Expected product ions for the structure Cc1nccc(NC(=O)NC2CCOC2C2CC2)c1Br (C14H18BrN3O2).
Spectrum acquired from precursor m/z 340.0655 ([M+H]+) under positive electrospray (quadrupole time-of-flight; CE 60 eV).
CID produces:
186.987:999[C6H8BrN2+] 108.069:907[C6H8N2+] 80.051:101[C5H6N+] 107.061:91[C6H7N2+] 212.966:66[C7H6BrN2O+] 81.058:58[C5H7N+] 134.049:30[C7H6N2O+]
